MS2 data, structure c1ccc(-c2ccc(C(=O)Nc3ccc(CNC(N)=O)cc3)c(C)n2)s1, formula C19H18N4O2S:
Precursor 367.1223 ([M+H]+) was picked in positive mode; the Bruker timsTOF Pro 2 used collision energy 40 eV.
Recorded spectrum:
202.033 (100%) [C11H8NOS+]; 174.038 (15%) [C10H8NS+]; 204.030 (6%); 147.027 (4%); 350.096 (4%) [C19H16N3O2S+]; 140.050 (3%)
CCS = 178.7
